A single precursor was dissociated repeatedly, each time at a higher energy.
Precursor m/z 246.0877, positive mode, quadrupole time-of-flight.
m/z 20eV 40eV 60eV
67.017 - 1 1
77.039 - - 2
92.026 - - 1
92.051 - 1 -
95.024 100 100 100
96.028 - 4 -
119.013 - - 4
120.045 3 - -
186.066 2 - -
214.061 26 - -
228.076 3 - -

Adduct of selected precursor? [M+H]+. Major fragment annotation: 214.061 C11H8N3O2+, 95.024 C4H3N2O+. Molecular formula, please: C12H11N3O3. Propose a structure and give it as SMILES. COC(=O)c1cccc(NC(=O)c2cc[nH]n2)c1.
